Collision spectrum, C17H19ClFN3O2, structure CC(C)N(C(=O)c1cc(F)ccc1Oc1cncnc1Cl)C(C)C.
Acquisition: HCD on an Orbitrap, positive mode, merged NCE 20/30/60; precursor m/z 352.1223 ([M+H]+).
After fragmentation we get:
mass_to_charge = [232.0518, 352.1216, 189.0460, 205.0411, 316.1454, 250.0177, 223.0073, 274.0986];
intensity = [100, 74, 59, 42, 10, 10, 10, 9];
